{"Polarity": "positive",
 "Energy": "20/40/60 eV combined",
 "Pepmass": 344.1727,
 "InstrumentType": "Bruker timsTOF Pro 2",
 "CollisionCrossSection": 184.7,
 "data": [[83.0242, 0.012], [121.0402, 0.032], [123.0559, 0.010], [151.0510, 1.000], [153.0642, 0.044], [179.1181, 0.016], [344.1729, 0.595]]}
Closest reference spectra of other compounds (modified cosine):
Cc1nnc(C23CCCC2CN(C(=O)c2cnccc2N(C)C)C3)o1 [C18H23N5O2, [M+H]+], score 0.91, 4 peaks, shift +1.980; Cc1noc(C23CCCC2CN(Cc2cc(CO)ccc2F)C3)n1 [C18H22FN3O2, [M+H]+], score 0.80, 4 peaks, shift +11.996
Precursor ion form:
[M+H]+
What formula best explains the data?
C17H21N5O3
What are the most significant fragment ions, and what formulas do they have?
153.0642 C7H9N2O2+, 151.0510 C7H7N2O2+, 121.0402 C6H5N2O+
Proposed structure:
N1(C(=O)c2cnc(C)nc2OC)CC2CCCC2(c2nc(C)no2)C1
